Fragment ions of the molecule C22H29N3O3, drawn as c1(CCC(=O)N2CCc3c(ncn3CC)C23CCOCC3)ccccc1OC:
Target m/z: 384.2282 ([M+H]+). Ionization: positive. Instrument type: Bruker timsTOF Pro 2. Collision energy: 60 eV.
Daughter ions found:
187.124 [20][C12H15N2+] 175.124 [100][C11H15N2+] 173.108 [28][C11H13N2+] 163.124 [41][C10H15N2+] 161.108 [60][C10H13N2+] 160.100 [45][C10H12N2+] 159.093 [28][C10H11N2+] 157.077 [15][C10H9N2+] 147.092 [84][C9H11N2+] 146.085 [23][C9H10N2+] 145.077 [25][C9H9N2+] 135.086 [24] 134.085 [29][C8H10N2+] 133.078 [30][C8H9N2+] 132.074 [41] 131.063 [28] 121.067 [70][C8H9O+] 120.082 [36][C8H10N+] 119.061 [33][C7H7N2+] 91.055 [65][C7H7+]
Ion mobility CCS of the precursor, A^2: 190.5
